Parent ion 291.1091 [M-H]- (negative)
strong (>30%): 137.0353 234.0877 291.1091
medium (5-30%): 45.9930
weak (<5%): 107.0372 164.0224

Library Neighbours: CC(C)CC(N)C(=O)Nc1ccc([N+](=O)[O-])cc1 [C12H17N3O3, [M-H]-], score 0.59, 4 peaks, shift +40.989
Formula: C13H16N4O4
Smiles: NCC(=O)N1CCCC1C(=O)Nc1ccc([N+](=O)[O-])cc1
Instrument: Orbitrap ID-X
Collision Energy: stepped or merged NCE 20/30/60
